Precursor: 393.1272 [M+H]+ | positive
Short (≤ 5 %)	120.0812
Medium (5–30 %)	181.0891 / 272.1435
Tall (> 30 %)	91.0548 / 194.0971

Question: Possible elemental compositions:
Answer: C22H20N2O3S (+1.2 ppm), C19H27ClF2S2 (-2.9 ppm), C13H21ClN6O6 (-3.0 ppm), C18H22ClN4O2P (+7.7 ppm), C19H16N6O4 (-8.6 ppm); 165 CHNOPSFCl formulas within 10 ppm
Question: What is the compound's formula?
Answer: C22H20N2O3S
Question: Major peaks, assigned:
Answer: 194.0971 C14H12N+, 91.0548 C7H7+
Question: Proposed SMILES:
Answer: O=C(CNS(=O)(=O)Cc1ccccc1)Nc1ccc2c(c1)Cc1ccccc1-2
Question: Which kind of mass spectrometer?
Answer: Bruker timsTOF Pro 2
Question: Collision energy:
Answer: 40 eV
Question: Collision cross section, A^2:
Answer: 199.0
